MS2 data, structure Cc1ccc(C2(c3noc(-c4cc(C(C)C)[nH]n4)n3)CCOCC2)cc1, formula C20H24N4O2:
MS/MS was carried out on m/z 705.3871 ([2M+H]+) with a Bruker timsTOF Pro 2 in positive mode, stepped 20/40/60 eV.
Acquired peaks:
over 30% at m/z 137.0713,200.1075,353.1983.
5 to 30% at m/z 154.0979,175.1126,217.1338.
up to 5% at m/z 105.0705,119.0857,131.0862,145.1019,157.1018,172.1124,173.0961,199.1233,290.1675.
CCS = 259.6
